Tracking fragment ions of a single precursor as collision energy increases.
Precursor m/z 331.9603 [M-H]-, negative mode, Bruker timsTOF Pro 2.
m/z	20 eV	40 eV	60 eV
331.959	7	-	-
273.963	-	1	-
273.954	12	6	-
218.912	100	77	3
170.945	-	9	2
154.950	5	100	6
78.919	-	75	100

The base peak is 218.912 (C6H4BrO2S-) when the collision energy is low and 78.919 (Br-) when it is high.
{"fragments": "273.954 C9H9BrNO2S-; 218.912 C6H4BrO2S-; 154.950 C6H4Br-; 78.919 Br-", "formula": "C11H12BrNO4S", "smiles": "C(=C)CN(CC(=O)O)S(=O)(=O)c1ccc(Br)cc1"}
